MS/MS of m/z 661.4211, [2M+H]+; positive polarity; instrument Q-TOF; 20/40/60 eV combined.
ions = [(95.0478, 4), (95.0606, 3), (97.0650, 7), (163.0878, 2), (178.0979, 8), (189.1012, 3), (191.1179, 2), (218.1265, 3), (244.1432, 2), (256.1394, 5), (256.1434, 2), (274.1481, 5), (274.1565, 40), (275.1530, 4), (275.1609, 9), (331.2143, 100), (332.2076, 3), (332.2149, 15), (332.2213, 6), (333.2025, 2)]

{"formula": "C18H26N4O2", "rdbe": "8", "smiles": "C1CC=C(CNC2CCC(=O)N(C3CC3)C2c2nccn2C)CO1"}
